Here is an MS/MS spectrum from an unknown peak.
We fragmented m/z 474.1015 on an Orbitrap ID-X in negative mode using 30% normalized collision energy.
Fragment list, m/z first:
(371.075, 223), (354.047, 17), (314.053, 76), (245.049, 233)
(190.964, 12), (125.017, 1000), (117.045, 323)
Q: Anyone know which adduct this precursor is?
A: [M+HCOO]-
Q: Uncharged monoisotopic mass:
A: 429.1042
Q: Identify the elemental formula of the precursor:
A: C19H20N7O4S2-
Q: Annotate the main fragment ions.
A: 371.075 C16H15N6OS2-
Q: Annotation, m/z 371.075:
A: C16H15N6OS2-
Q: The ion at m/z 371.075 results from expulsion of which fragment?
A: C3H5NO3
Q: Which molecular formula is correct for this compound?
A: C18H19N7O2S2
Q: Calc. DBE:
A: 13
Q: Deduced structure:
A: CNC(=O)NC(=O)CSc1nnc(CSc2ccc(C)nn2)n1-c1ccccc1
